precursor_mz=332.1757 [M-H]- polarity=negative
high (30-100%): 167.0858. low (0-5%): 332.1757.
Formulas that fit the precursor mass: C16H23F4N3 (+0.5 ppm), C13H24F5N3O (-2.9 ppm), C15H28ClN3O3 (+3.2 ppm), C21H23N3O (-3.4 ppm); 11 CHNOPSFCl formulas within 5 ppm
What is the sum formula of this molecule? C21H23N3O
Which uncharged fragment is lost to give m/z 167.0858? C8H11N3O
Structure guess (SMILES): Cc1cc(NC(=O)C(c2ccccc2)c2ccccc2)n(C(C)C)n1
Which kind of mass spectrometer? Orbitrap ID-X
Collision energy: NCE 20
